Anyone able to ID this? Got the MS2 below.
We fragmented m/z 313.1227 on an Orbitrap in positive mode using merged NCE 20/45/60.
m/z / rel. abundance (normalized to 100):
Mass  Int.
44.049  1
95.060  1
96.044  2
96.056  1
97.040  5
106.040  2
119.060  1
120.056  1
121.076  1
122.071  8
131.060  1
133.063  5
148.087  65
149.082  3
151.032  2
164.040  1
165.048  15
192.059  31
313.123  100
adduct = [M+H]+
formula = C15H16N6S
smiles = Cc1csc2c(N3CCN(c4ncccn4)CC3)ncnc12
